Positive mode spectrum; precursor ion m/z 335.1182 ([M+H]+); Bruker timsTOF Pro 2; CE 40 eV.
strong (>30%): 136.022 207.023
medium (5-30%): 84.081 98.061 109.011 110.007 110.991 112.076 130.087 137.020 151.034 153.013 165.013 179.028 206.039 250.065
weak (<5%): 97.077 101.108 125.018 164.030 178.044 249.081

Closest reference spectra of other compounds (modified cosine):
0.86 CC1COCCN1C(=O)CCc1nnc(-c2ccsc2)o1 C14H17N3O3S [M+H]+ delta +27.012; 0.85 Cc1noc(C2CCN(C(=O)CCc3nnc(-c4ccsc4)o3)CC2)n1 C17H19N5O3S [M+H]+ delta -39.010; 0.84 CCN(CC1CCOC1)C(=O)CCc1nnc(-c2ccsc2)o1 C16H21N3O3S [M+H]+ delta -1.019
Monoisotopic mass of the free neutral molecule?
334.1100
What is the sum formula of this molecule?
C15H18N4O3S
Give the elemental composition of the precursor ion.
C15H19N4O3S+
Identify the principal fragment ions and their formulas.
250.065 C11H12N3O2S+, 207.023 C9H7N2O2S+, 206.039 C9H8N3OS+, 179.028 C8H7N2OS+, 165.013 C7H5N2OS+, 153.013 C6H5N2OS+, 98.061 C5H8NO+, 84.081 C5H10N+
Top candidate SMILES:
CC1(C)C(=O)NCCN1C(=O)CCc1nnc(-c2ccsc2)o1
